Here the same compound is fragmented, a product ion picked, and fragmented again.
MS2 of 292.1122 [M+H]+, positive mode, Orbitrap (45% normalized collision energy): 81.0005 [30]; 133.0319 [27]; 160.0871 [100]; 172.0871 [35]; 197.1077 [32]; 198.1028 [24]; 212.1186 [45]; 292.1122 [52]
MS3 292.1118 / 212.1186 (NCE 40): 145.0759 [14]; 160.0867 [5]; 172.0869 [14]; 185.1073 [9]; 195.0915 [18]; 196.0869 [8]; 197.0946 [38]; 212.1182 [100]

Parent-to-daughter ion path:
C14H18N3O2S+, minus CH4O2S gives C13H14N3+
Q: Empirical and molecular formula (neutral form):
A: C14H17N3O2S
Q: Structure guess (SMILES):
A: Cc1ccc2ncnc(NCC3(S(C)(=O)=O)CC3)c2c1
